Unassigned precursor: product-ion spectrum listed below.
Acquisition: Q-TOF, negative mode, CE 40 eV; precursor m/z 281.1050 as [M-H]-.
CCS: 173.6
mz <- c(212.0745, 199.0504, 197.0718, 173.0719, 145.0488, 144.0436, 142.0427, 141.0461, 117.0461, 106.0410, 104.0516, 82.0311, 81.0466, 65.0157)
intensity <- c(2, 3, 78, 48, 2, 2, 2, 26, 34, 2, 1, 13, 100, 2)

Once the [M-H]- adduct is accounted for, M = 281.1050 + 1.0073 = 282.1123 Da.
Candidate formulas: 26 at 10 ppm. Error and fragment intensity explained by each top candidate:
C15H14N4O2 +2.1 ppm, 99%
C10H15ClN8 +5.2 ppm, 95%
C8H11FN10O +7.6 ppm, 99%
Parsimony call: C15H14N4O2 (+2.1 ppm, RDBE 11) beats C8H11FN10O, which covers the fragments equally but needs more heteroatom kinds.
Fragment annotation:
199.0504 C11H7N2O2-, loss of C4H6N2
173.0719 C10H9N2O-, loss of C5H4N2O
141.0461 C9H5N2-, loss of C6H8N2O2
82.0311 C4H4NO-, loss of C11H9N3O
81.0466 C4H5N2-, loss of C11H8N2O2
Record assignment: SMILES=n1cc(C)oc1-c1cccc(NC(=O)c2cc(C)n[nH]2)c1; formula=C15H14N4O2
